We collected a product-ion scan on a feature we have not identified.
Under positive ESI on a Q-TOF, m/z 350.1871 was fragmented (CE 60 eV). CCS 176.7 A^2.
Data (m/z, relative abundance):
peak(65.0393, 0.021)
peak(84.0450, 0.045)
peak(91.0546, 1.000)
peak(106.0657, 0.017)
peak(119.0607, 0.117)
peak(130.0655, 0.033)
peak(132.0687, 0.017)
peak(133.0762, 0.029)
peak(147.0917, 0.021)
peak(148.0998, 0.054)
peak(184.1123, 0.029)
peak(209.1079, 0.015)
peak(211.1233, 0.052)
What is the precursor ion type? [M+H]+. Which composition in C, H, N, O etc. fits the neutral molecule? C21H23N3O2. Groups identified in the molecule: amide; lactam; aniline nitrogen; benzene ring. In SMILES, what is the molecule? c1cccc2c1N(C(=O)C1CCC(=O)N1)CCCN2Cc1ccccc1. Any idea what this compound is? (5R)-5-(5-benzyl-2,3,4,5-tetrahydro-1H-1,5-benzodiazepine-1-carbonyl)pyrrolidin-2-one.
